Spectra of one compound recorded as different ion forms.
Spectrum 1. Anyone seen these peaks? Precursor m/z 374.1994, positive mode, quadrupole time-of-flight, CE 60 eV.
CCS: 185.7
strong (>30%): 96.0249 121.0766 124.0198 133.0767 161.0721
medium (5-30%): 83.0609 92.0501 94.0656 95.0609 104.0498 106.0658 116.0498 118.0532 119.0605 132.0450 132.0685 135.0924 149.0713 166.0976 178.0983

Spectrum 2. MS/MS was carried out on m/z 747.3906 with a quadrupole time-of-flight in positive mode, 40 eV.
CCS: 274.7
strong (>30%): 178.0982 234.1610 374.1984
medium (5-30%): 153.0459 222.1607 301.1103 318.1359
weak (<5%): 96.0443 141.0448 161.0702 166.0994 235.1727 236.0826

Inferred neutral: 373.1921 from 374.1994 as [M+H]+, 373.1917 from 747.3906 as [2M+H]+
Molecular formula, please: C19H24FN5O2
Fragment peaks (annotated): from the [M+H]+ precursor, 124.0198 C6H3FNO+, 121.0766 C7H9N2+, 119.0605 C7H7N2+, 96.0249 C5H3FN+, 95.0609 C5H7N2+
Can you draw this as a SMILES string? Cn1cc(C2C(CNC(=O)c3ncccc3F)CC(=O)N2C(C)(C)C)cn1
